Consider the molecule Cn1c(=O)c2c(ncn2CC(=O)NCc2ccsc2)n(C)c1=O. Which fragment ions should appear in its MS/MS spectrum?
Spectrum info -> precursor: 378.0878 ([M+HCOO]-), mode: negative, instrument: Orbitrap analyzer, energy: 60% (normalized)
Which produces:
41.9980 0.022 CNO-, 44.9976 0.180, 61.9878 0.038, 79.0295 0.028, 136.0508 1.000, 138.0011 0.035, 164.0332 0.056 C6H4N4O2-, 179.0564 0.963
